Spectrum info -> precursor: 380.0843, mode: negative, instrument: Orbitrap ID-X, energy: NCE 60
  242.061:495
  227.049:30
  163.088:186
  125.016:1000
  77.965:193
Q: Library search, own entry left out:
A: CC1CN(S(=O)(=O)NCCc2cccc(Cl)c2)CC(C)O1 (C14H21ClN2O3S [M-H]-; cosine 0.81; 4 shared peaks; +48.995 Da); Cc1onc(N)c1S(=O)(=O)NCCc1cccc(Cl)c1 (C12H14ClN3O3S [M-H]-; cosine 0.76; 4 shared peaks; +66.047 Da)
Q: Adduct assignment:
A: [M-H]-
Q: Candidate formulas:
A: C17H20ClN3O3S (+0.5 ppm), C10H11F4N9O3 (-1.4 ppm), C13H10F3N9O2 (+1.6 ppm), C15H11N9O4 (-4.8 ppm); 77 CHNOPSFCl formulas within 5 ppm
Q: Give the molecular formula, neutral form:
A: C17H20ClN3O3S
Q: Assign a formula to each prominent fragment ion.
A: 163.088 C9H11N2O-; 125.016 C7H6Cl-; 77.965 NO2S-
Q: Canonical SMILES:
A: CN1CCCn2cc(S(=O)(=O)NCCc3ccc(Cl)cc3)cc2C1=O
Q: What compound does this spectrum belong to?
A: N-[2-(4-CHLOROPHENYL)ETHYL]-2-METHYL-1-OXO-1H,2H,3H,4H,5H-PYRROLO[1,2-A][1,4]DIAZEPINE-8-SULFONAMIDE
